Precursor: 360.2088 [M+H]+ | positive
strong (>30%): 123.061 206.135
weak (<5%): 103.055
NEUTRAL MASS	359.2009
CANDIDATE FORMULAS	C12H28ClF2N7O (+0.9 ppm), C17H27F2N3O3 (-1.5 ppm), C20H26FN3O2 (+1.7 ppm), C15H26F5N3O (+5.3 ppm), C19H34ClNOS (-9.6 ppm); 43 CHNOPSFCl formulas within 10 ppm
FORMULA	C20H26FN3O2
PRECURSOR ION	C20H27FN3O2+
SMILES	Cc1ccc(F)c(CN2CCCCC2c2nnc(C3CCOCC3)o2)c1
INSTRUMENT	Bruker timsTOF Pro 2
COLLISION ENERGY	stepped 20/40/60 eV
CCS	190.9
